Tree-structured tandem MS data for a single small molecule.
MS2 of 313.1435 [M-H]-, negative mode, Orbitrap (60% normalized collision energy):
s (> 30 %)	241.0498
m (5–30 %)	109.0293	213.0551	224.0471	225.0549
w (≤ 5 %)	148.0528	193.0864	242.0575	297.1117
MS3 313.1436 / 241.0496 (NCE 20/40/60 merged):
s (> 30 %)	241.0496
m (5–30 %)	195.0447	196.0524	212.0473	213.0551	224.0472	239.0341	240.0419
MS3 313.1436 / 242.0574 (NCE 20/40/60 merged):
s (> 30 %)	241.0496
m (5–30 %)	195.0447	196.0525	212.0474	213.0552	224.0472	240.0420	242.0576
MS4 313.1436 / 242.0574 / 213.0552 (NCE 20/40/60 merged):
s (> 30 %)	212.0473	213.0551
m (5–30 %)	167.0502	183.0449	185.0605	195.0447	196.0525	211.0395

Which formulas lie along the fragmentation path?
C19H21O4-, minus C5H12 gives C14H9O4-
C19H21O4-, minus C5H11 gives C14H10O4-, minus CHO gives C13H9O3-
Formula: C19H22O4
Class: Aryltetralin lignans
Smiles: COc1cc2c(cc1O)C(c1ccc(O)c(O)c1)C(C)C(C)C2
Name: (+)-(7'S,8S,8'S)-3',4,4'-trihydroxy-5-methoxy-2,7'-cyclolignan
Reported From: Machilus robusta
